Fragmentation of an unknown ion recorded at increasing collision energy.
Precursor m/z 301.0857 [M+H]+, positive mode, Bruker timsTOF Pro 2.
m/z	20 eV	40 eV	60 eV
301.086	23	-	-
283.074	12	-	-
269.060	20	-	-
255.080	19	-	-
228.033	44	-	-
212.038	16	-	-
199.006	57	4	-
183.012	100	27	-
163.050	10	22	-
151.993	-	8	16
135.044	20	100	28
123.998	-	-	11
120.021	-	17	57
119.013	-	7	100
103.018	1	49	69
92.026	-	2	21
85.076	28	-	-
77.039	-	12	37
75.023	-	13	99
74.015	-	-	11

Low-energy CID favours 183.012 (C8H7O3S+), whereas high-energy CID favours 119.013 (C7H3O2+).
1. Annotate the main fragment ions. 283.074 C12H15N2O4S+, 269.060 C11H13N2O4S+, 255.080 C11H15N2O3S+, 228.033 C9H10NO4S+, 212.038 C9H10NO3S+, 199.006 C8H7O4S+, 183.012 C8H7O3S+, 151.993 C7H4O2S+
2. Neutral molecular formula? C12H16N2O5S
3. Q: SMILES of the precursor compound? CCNC(=O)CNS(=O)(=O)c1ccc(C(=O)OC)cc1
